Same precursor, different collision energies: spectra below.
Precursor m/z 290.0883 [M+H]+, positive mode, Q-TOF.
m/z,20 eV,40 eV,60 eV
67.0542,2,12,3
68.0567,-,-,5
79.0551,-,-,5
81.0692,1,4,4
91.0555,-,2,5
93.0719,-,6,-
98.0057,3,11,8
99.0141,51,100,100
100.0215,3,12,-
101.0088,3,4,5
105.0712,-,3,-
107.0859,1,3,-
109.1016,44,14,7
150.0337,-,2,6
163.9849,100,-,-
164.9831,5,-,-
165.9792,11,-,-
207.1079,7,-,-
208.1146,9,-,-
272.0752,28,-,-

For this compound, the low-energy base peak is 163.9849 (C4H6NO2S2+) and the high-energy base peak is 99.0141 (C4H5NS+).
1. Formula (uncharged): C12H19NO3S2
2. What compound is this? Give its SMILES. CC1CCC(O)(CS(=O)(=O)Cc2nccs2)CC1
